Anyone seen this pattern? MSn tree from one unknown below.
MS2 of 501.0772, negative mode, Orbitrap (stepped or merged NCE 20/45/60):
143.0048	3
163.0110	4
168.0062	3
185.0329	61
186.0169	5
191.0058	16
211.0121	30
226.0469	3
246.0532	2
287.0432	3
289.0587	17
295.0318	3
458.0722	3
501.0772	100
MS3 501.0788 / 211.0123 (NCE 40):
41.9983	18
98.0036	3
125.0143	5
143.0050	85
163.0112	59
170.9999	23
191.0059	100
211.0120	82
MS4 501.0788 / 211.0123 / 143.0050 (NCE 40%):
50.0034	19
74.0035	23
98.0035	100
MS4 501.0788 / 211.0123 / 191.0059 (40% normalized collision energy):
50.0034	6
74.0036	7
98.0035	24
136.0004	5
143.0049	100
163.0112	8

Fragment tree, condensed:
C24H11F6N4O2-, minus C15H9F3N2O gives C9H2F3N2O-, minus FH gives C9HF2N2O-
adduct: [M-H]-
formula: C24H12F6N4O2
smiles: N#Cc1ccc(NC(=O)c2cccc(C(=O)Nc3ccc(C#N)c(C(F)(F)F)c3)c2)cc1C(F)(F)F
name: DJ-V-159
